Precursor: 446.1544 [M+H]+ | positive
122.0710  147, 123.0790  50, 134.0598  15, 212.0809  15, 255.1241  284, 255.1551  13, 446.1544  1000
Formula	C20H18F3N7O2
Fragments	255.1241 C14H15N4O+, 122.0710 C6H8N3+
Rdbe	14
Name	Acrizanib
Smiles	CNCc1cc(Oc2ccc3c(ccn3C(=O)Nc3cc(C(F)(F)F)n(C)n3)c2)ncn1
Instrument	Orbitrap ID-X
Collision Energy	NCE 20
